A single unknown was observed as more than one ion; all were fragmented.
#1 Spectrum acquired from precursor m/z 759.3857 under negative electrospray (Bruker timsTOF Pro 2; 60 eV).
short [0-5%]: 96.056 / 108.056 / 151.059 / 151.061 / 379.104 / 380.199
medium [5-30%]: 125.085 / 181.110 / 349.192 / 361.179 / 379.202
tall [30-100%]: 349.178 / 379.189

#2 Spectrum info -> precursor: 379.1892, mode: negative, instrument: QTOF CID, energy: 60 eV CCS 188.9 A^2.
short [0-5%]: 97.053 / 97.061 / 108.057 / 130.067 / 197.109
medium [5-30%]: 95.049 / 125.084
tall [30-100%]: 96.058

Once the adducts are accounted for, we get 380.1965 from 759.3857 as [2M-H]-; 380.1965 from 379.1892 as [M-H]-.
Q: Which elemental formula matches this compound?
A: C20H24N6O2
Q: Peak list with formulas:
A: from the [M-H]- precursor, 125.084 C5H9N4-; 108.057 C5H6N3-; 96.058 C4H6N3-; 95.049 C6H7O-
Q: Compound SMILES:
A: Cc1nc(CCNC(=O)C2CCOC2c2ccnn2-c2ccccc2C)n[nH]1
